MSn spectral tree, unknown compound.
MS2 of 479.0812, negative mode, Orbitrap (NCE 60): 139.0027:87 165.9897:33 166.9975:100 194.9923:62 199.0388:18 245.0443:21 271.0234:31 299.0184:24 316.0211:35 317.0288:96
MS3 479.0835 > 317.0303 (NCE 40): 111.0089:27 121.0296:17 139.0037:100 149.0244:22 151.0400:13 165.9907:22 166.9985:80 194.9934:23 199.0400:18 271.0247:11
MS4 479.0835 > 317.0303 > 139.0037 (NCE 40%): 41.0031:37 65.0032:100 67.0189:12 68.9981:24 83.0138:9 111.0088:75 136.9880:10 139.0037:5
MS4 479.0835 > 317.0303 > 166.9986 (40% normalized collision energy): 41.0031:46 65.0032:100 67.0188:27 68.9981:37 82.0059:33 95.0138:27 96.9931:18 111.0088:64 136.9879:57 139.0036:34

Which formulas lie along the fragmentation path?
C21H19O13- -(C6H10O5)-> C15H9O8-
- Which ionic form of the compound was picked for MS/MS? [M-H]-
- Formula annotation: C21H20O13
- What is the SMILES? C1(CO)OC(Oc2c(O)cc(O)c3c(=O)c(O)c(-c4ccc(O)c(O)c4)oc23)C(O)C(O)C1O
- Library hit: Gossypin
